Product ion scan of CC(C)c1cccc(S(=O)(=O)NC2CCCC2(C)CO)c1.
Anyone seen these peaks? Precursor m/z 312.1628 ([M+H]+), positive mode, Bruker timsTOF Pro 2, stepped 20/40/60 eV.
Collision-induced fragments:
strong (>30%): 91.0552 [C7H7+] 95.0863 [C7H11+] 119.0865 [C9H11+] 183.0485 [C9H11O2S+] 200.0749 [C9H14NO2S+] 294.1527 [C16H24NO2S+]
medium (5-30%): 77.0397 [C6H5+] 93.0709 [C7H9+] 103.0551 [C8H7+] 104.0627 [C8H8+] 110.0973 [C7H12N+] 117.0707 [C9H9+]
weak (<5%): 79.0549 [C6H7+] 115.0550 137.0966
